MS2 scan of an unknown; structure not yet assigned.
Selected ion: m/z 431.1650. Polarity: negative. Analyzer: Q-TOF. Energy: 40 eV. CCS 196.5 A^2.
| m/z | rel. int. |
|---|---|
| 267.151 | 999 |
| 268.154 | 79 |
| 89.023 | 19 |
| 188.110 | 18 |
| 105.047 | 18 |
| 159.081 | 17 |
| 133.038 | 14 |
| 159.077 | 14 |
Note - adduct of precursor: [M+HCOO]-. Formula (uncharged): C21H26N2O3S. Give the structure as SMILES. CC(C)(CC(=O)N(Cc1cccnc1)C1CCS(=O)(=O)C1)c1ccccc1. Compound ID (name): N-(1,1-dioxo-1lambda6-thiolan-3-yl)-3-methyl-3-phenyl-N-[(pyridin-3-yl)methyl]butanamide.
